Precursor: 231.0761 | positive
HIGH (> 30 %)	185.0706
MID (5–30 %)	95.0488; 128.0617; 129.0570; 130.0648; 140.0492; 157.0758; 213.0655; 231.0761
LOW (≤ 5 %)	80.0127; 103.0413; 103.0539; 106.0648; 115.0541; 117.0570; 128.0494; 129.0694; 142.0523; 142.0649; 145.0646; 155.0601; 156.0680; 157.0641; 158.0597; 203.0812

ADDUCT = [M+H]+
CANDIDATE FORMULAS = C12H10N2O3 (-1.4 ppm), C8H14F3O2P (+2.1 ppm), C7H11ClN6O (+2.3 ppm), C7H10F4N2O2 (+4.3 ppm); 8 CHNOPSFCl formulas within 5 ppm
FORMULA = C12H10N2O3
SMILES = O=C(O)Cn1nc(-c2ccccc2)ccc1=O
INSTRUMENT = Orbitrap ID-X
COLLISION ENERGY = stepped or merged NCE 15/20/30/60
